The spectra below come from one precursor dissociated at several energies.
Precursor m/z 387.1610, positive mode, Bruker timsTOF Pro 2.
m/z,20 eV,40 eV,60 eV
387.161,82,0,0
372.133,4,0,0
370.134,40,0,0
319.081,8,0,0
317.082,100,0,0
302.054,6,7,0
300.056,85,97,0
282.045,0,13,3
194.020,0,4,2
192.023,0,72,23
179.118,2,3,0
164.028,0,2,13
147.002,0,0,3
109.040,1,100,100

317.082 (C13H13N6O2S+) rules the low-energy spectrum, and 109.040 (C5H5N2O+) rules the high-energy one.
Question: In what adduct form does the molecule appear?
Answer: [M+H]+
Question: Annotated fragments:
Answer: 370.134 C18H20N5O2S+; 317.082 C13H13N6O2S+; 300.056 C13H10N5O2S+; 282.045 C13H8N5OS+; 192.023 C8H6N3OS+; 164.028 C7H6N3S+; 109.040 C5H5N2O+
Question: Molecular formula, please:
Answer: C18H22N6O2S
Question: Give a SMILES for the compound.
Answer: CCC(CC)n1nc(C)cc1C(=O)Nc1nc(-c2c[nH]c(C(N)=O)c2)cs1
